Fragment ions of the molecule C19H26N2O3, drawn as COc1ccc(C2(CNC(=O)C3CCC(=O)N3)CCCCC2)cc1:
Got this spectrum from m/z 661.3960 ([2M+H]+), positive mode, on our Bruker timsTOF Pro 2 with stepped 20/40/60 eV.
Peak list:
STRONG, >30% at m/z 331.2032 [C19H27N2O3+].
MEDIUM, 5-30% at m/z 223.1445 [C12H19N2O2+] / 121.0651 [C8H9O+] / 129.0664 [C5H9N2O2+] / 84.0448 [C4H6NO+].
WEAK, <5% at m/z 112.1118 [C7H14N+] / 203.1432 [C14H19O+].
CCS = 257.8
